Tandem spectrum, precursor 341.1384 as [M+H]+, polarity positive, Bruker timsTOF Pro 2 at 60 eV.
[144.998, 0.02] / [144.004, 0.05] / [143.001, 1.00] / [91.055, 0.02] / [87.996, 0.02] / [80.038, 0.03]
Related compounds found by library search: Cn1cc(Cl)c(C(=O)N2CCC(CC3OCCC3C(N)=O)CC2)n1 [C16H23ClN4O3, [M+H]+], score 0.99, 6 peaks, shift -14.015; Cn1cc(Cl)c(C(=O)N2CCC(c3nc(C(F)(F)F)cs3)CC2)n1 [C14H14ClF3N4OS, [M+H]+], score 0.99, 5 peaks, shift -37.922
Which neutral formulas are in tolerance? C11H22F2N6S2 (-1.2 ppm), C15H21ClN4O3 (+2.7 ppm), C12H22ClF5N2O (-8.7 ppm); 66 CHNOPSFCl formulas within 10 ppm
Based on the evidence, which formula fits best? C15H21ClN4O3
MS2 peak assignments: 143.001 C5H4ClN2O+
SMILES: Cn1cc(Cl)c(C(=O)N2CCC(C3CCC(C(N)=O)O3)CC2)n1
